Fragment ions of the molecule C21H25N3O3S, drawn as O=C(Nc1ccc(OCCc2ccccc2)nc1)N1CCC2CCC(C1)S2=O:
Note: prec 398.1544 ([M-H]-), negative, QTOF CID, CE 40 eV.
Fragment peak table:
mz 348.1726 intens 3,
mz 294.1242 intens 3,
mz 239.0815 intens 4,
mz 213.1034 intens 19,
mz 158.0637 intens 5,
mz 140.0538 intens 100,
mz 135.0197 intens 25,
mz 113.0417 intens 3,
mz 111.0274 intens 4,
mz 108.0817 intens 6,
mz 108.0336 intens 58,
mz 106.0661 intens 3,
mz 98.0195 intens 9,
mz 97.0121 intens 2,
mz 86.0071 intens 4,
mz 85.0120 intens 19,
mz 82.0666 intens 2
